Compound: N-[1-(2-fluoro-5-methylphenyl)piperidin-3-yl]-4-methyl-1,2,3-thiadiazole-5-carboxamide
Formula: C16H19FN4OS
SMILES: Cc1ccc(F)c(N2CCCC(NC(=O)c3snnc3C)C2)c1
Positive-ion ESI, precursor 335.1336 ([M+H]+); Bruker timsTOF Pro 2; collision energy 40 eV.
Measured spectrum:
Large (over 30%) at m/z 192.1186	182.0637	136.0562.
Medium (5 to 30%) at m/z 190.1032	164.0873	154.0689	138.0719	98.9903.
